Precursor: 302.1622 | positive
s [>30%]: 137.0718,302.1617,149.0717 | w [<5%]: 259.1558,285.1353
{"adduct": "[M+H]+", "candidate_formulas": "C14H24ClN3O2 (-2.6 ppm), C15H19N5O2 (+3.5 ppm), C10H17F2N9 (-8.5 ppm); 22 CHNOPSFCl formulas within 10 ppm", "formula": "C15H19N5O2", "fragments": "149.0717 C8H9N2O+, 137.0718 C7H9N2O+", "smiles": "O=C(NCc1cc2n(n1)CCCO2)c1cnn(C2CCC2)c1", "instrument": "Bruker timsTOF Pro 2", "collision_energy": "20 eV", "ccs": "177.6"}
